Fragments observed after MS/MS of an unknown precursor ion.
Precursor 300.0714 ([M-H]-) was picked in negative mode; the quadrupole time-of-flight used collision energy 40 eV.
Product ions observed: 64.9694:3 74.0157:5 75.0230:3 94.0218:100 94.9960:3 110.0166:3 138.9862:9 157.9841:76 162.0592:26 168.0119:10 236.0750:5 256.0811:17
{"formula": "C13H16FNO4S", "smiles": "CC(C1CC1)N(C)S(=O)(=O)c1ccc(C(=O)O)cc1F"}
